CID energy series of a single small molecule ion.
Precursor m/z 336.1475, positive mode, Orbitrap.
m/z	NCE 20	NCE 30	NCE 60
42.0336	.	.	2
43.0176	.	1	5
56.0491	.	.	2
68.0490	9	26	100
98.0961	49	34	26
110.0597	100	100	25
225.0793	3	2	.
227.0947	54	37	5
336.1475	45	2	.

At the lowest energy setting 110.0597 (C6H8NO+) is the base peak; at the highest, 68.0490 (C4H6N+) is.
ADDUCT: [M+H]+
FRAGMENTS: 227.0947 C11H16ClN2O+; 110.0597 C6H8NO+; 98.0961 C6H12N+; 68.0490 C4H6N+
FORMULA: C17H22ClN3O2
SMILES: Cc1noc(C)c1CN1CCC(COc2ccncc2Cl)CC1
